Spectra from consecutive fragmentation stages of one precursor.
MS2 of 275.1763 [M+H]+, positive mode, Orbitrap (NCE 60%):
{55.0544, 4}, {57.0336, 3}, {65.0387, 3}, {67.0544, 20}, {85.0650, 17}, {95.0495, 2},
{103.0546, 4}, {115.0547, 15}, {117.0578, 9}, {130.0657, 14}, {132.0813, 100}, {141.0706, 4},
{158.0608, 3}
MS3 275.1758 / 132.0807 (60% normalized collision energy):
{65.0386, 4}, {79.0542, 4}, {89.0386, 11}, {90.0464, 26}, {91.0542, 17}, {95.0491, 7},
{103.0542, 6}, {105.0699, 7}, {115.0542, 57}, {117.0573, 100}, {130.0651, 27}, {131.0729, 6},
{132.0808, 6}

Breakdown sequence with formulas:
C16H23N2O2+, minus C7H13NO2 gives C9H10N+
formula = C16H22N2O2
smiles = COC1(CC(=O)NC2Cc3ccccc3C2N)CCC1
name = N-[(1R,2R)-1-amino-2,3-dihydro-1H-inden-2-yl]-2-(1-methoxycyclobutyl)acetamide
